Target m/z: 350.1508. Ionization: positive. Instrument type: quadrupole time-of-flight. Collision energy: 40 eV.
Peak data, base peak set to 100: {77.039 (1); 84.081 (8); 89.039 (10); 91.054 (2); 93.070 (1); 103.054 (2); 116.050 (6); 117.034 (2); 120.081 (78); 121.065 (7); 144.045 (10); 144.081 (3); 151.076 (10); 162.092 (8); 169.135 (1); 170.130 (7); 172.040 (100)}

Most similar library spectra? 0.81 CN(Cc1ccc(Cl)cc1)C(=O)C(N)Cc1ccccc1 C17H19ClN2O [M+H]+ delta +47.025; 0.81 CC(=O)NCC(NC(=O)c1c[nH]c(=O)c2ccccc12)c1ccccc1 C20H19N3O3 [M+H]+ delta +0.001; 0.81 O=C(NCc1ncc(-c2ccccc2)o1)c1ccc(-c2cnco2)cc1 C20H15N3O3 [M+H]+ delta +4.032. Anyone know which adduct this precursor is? [M+H]+. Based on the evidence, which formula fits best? C20H19N3O3. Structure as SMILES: CC(=O)Nc1ccc(CCNC(=O)c2ccc(-c3cnco3)cc2)cc1.
